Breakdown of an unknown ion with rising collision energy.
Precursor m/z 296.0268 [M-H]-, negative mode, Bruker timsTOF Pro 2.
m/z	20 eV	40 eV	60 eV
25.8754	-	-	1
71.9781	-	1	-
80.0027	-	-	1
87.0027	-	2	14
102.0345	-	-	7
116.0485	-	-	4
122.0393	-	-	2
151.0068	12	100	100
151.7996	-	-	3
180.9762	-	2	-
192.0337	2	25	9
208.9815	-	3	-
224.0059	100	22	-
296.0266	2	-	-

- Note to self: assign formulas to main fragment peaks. 224.0059 C9H7ClN3S-; 87.0027 C2H3N2S-
- Composition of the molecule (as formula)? C12H12ClN3O2S
- Top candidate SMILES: CN(CCC(=O)O)c1nnc(-c2ccccc2Cl)s1
- Assigned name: 3-{[5-(2-chlorophenyl)-1,3,4-thiadiazol-2-yl](methyl)amino}propanoic acid
